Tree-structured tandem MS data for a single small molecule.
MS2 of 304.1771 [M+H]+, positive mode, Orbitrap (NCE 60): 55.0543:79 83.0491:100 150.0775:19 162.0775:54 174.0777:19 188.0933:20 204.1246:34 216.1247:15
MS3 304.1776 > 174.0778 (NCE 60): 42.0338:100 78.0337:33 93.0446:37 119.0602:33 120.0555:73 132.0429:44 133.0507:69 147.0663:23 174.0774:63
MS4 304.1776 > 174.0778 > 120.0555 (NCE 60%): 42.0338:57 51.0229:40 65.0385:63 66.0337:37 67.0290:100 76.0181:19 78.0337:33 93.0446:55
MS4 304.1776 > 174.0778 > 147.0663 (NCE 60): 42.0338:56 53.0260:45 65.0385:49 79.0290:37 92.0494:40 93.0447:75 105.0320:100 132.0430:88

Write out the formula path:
C15H22N5O2+ -(C7H14O2)-> C8H8N5+ -(C2H2N2)-> C6H6N3+
C15H22N5O2+ -(C7H14O2)-> C8H8N5+ -(CHN)-> C7H7N4+
formula: C15H21N5O2
smiles: c1(N2CC(C)(C)OC3(CCOC3)C2)ncnc2c1cnn2C
